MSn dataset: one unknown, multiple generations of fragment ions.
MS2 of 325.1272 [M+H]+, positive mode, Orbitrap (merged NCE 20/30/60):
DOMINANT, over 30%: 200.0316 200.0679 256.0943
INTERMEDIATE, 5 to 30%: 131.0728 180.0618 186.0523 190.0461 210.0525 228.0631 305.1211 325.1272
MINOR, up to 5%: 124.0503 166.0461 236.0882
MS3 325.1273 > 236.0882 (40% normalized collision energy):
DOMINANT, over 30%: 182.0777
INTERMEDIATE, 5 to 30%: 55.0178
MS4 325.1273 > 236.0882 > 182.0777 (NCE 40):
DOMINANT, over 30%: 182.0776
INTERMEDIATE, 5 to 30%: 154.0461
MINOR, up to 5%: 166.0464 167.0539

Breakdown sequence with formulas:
C15H16F3N4O+ -(C2H4FN3)-> C13H12F2NO+ -(C3H2O)-> C10H10F2N+
Best-fit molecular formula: C15H15F3N4O. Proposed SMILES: O=C(CCn1ccnn1)N1CCCc2cc(C(F)(F)F)ccc21.
